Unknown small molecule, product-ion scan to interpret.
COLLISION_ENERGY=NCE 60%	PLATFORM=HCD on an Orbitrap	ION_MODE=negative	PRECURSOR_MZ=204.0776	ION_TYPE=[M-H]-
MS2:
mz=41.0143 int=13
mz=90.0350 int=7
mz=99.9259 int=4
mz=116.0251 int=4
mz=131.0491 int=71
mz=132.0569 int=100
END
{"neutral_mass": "205.0851", "precursor_ion": "C10H10N3O2-", "fragments": "132.0569 C7H6N3-; 116.0251 C6H2N3-", "formula": "C10H11N3O2", "rdbe": "7", "groups": "carboxylic acid; pyridine; pyrazole", "smiles": "CCn1ncc2cc(C(=O)O)c(C)nc21"}
